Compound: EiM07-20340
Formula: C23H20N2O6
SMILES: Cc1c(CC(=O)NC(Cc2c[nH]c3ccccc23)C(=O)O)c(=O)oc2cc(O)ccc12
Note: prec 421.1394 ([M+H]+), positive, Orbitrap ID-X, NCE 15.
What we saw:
189.055 83 C11H9O3+
217.049 999 C12H9O4+
375.134 26 C22H19N2O4+
421.139 23 C23H21N2O6+
